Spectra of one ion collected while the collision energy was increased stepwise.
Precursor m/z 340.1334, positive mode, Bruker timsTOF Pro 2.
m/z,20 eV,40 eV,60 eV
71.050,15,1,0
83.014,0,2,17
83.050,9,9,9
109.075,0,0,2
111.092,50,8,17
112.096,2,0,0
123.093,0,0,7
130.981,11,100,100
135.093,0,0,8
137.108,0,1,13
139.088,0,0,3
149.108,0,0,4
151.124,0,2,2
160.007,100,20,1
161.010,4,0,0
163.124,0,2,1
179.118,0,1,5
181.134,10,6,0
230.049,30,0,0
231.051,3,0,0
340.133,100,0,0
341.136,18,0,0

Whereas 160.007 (C5H6NO3S+) is the most intense fragment under gentle conditions, 130.981 (C4H3O3S+) prevails under harsh ones.
Question: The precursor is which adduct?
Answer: [M+H]+
Question: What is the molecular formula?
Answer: C15H21N3O4S
Question: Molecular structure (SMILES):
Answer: Cc1nn(C)c(C)c1C1OCCC1CNS(=O)(=O)c1ccoc1
